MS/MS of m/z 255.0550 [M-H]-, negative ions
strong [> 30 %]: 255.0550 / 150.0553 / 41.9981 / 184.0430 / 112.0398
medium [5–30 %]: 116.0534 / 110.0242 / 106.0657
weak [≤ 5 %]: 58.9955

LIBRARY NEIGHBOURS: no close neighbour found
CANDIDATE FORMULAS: C12H8F4N2 (-0.3 ppm), C8H14ClFN2O4 (-1.3 ppm), C6H10F2N4O5 (+1.4 ppm), C9H12N4O3S (-2.9 ppm), C9H9F5N2O (-4.8 ppm); 15 CHNOPSFCl formulas within 5 ppm
FORMULA: C9H12N4O3S
DIAGNOSTIC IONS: 41.9981 = cyanate
GROUPS: amide; thioether
SMILES: O=C(c1n[nH]c(=O)[nH]c1=O)N1CCCSCC1
INSTRUMENT: Orbitrap ID-X
COLLISION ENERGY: NCE 30%
